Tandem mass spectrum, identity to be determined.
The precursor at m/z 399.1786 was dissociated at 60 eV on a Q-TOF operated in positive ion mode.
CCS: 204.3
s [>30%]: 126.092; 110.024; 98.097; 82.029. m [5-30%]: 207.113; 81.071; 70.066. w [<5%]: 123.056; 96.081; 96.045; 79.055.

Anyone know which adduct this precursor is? [M+H]+. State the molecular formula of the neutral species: C19H22N6O4. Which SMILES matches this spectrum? C1CCN(C(=O)c2cc(C)no2)C(Cn2cc(NC(=O)c3cc(C)no3)cn2)C1.
